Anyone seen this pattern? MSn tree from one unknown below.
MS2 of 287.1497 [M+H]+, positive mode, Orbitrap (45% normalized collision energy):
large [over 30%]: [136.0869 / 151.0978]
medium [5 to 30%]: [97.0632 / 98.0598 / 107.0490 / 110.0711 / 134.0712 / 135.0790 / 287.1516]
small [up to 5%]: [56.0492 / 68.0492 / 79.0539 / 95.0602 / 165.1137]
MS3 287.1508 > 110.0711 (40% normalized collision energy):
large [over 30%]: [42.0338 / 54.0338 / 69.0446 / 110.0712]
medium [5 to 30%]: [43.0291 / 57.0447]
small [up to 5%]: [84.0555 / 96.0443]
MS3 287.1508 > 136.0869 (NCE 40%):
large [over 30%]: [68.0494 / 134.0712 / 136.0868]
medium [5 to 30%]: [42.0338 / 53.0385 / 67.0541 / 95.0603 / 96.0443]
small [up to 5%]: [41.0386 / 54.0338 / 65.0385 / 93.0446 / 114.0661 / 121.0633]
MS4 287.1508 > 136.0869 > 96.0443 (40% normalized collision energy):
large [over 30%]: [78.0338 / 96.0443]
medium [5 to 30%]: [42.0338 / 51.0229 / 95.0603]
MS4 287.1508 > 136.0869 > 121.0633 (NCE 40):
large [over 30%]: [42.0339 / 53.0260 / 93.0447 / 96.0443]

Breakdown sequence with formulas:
C15H19N4O2+ -(C10H11NO2)-> C5H8N3+
C15H19N4O2+ -(C8H9NO2)-> C7H10N3+ -(CH3)-> C6H7N3+
{"formula": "C15H18N4O2", "smiles": "C1(NC(=O)COc2ccccc2)CCc2nc(C)nn2C1"}
